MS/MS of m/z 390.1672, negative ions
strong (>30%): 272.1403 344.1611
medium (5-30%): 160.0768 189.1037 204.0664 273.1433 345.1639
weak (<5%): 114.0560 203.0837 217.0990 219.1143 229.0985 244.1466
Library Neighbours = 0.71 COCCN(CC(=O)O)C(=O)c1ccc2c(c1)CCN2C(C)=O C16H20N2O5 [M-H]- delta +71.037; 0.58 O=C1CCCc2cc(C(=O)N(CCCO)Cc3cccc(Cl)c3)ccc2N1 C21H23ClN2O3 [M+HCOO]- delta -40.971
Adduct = [M+HCOO]-
Formula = C18H23N3O4
Precursor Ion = C19H24N3O6-
Smiles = CC(O)C(=O)N1CCN(C(=O)c2ccc(C(=O)NC3CC3)cc2)CC1
Name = N-cyclopropyl-4-[4-(2-hydroxypropanoyl)piperazine-1-carbonyl]benzamide
Instrument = Bruker timsTOF Pro 2
Collision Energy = 20/40/60 eV combined
Ccs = 194.7
